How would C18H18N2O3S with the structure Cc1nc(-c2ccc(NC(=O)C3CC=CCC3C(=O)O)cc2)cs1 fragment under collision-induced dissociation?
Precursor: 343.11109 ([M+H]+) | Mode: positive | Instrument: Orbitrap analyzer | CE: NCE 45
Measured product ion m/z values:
{"mz": [343.11105, 325.10062, 297.10605, 271.05392, 243.05891, 217.04324, 191.06387, 189.04828, 150.03723, 97.06481, 81.06983, 79.05417], "intensity": [48, 146, 175, 129, 221, 179, 386, 999, 54, 55, 340, 248]}
